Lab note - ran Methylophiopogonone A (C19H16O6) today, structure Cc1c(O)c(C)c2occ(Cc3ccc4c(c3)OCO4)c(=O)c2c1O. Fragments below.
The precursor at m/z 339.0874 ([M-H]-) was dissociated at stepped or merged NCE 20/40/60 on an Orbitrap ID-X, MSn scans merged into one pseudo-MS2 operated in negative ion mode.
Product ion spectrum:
51.0239|7; 55.0188|5; 79.0189|21 "C5H3O-"; 102.0476|6 "C8H6-"; 103.0554|9 "C8H7-"; 130.0424|20; 131.0501|65; 135.0450|11 "C8H7O2-"; 161.0606|3 "C10H9O2-"; 173.0609|5 "C11H9O2-"; 179.0346|8; 189.0556|7 "C11H9O3-"; 205.0504|39 "C11H9O4-"; 217.0505|50 "C12H9O4-"; 311.0922|5 "C18H15O5-"; 339.0871|100 "C19H15O6-"
